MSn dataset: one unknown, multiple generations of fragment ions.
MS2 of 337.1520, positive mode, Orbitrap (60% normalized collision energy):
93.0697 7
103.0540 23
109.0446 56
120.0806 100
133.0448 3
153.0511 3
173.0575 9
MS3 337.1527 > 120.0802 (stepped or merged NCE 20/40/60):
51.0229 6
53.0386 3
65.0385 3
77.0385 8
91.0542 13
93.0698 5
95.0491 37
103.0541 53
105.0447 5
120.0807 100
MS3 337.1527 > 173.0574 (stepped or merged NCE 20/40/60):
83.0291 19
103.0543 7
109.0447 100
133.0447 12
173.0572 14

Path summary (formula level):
C18H20F3N2O+ -(C10H10F3NO)-> C8H10N+
C18H20F3N2O+ -(C9H12N2O)-> C9H8F3+
Adduct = [M+H]+
Formula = C18H19F3N2O
Smiles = FC(F)(F)C(CC(=O)NCC(N)c1ccccc1)c1ccccc1
